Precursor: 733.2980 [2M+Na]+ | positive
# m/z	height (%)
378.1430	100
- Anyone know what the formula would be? C19H21N3O4
- Main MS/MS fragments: 378.1430 C19H21N3NaO4+
- Which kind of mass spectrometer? Bruker timsTOF Pro 2
- Collision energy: 40 eV
- Collision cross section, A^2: 268.8
